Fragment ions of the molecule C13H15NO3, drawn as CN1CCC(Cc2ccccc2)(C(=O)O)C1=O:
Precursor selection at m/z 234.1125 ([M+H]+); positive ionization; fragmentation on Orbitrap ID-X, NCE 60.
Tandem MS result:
low abundance (below 5%):
103.054, 128.062, 141.070
less abundant (5-30%):
115.054, 116.062, 129.070, 159.080
abundant (above 30% of base peak):
91.054, 131.085
